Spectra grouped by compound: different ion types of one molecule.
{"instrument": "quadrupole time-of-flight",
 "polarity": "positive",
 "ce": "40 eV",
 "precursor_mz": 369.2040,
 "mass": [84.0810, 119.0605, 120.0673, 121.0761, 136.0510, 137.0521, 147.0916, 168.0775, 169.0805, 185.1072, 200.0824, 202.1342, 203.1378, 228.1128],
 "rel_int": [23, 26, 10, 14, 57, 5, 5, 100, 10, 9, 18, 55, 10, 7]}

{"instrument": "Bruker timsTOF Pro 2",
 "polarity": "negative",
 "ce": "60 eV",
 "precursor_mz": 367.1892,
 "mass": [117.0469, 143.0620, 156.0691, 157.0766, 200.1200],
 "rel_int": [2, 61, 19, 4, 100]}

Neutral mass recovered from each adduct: 368.1967 from 369.2040 as [M+H]+; 368.1965 from 367.1892 as [M-H]-.
{"formula": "C19H24N6O2", "fragments": "from the [M+H]+ precursor, 202.1342 C12H16N3+; 168.0775 C7H10N3O2+; 136.0510 C6H6N3O+; 119.0605 C7H7N2+; 84.0810 C5H10N+", "smiles": "n1cccc2c(C3CCN(C(=O)Nc4cnn(CCOC)c4)CC3)c[nH]c12", "name": "N-[1-(2-methoxyethyl)-1H-pyrazol-4-yl]-4-{1H-pyrrolo[2,3-b]pyridin-3-yl}piperidine-1-carboxamide"}
